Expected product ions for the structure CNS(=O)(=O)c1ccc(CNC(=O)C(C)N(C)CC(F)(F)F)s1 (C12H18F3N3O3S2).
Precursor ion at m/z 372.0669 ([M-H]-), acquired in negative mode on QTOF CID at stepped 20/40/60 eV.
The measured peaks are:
64.970 12 HO2S-
80.980 15 C4HS-
93.997 46 CH4NO2S-
113.016 19
143.063 24 C6H8FN2O-
175.985 45 C5H6NO2S2-
188.992 28
274.997 16
312.048 25 C12H14N3O3S2-
332.055 74 C12H15FN3O3S2-
352.061 100 C12H16F2N3O3S2-
372.068 85 C12H17F3N3O3S2-
CCS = 178.8
